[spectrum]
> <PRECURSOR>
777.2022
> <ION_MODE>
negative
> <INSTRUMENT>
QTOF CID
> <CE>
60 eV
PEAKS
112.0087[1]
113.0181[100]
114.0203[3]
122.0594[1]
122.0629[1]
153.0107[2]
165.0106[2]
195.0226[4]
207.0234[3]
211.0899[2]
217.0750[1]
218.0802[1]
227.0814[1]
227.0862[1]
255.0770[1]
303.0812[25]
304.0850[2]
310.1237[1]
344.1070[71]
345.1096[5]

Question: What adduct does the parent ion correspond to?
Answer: [2M-H]-
Question: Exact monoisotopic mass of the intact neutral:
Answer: 389.1045
Question: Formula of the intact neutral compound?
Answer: C18H19N3O5S
Question: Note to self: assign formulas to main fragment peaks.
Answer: 207.0234 C9H7N2O2S-; 195.0226 C8H7N2O2S-; 113.0181 C4H5N2S-
Question: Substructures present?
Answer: carboxylic acid, amide, lactam, methoxy, benzene ring, thiazole
Question: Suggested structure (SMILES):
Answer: COc1ccc(C)cc1N1CC(C(=O)NCc2nc(C(=O)O)cs2)CC1=O
